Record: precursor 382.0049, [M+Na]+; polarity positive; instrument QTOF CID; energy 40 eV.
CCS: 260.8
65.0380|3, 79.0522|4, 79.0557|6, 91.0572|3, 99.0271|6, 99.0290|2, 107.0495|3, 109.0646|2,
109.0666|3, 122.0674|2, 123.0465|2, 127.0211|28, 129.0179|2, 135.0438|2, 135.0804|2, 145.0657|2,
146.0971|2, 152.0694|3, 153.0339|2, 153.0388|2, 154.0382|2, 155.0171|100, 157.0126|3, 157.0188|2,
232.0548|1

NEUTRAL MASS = 359.0150
CANDIDATE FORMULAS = C8H6ClF4N7O3 (0.0 ppm), C15H15Cl2NO3S (+2.0 ppm), C14H15ClNO4PS (+2.5 ppm), C12H11F5NO2PS (-3.2 ppm), C17H11FNO3PS (-6.8 ppm); 141 CHNOPSFCl formulas within 10 ppm
FORMULA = C15H15Cl2NO3S
SMILES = CCOc1ccc(C)cc1S(=O)(=O)Nc1cc(Cl)ccc1Cl
